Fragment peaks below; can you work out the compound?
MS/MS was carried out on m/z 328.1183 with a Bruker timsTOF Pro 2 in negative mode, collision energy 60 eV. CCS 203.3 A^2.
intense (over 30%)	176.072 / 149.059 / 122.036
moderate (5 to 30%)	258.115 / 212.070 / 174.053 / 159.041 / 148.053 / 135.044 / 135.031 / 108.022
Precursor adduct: [M-H]-
Elemental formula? C18H19NO5
Title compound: 3-{[2-(2,3-dihydro-1,4-benzodioxin-5-yl)pyrrolidin-1-yl]methyl}furan-2-carboxylic acid
Structure, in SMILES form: O=C(O)c1occc1CN1CCCC1c1cccc2c1OCCO2
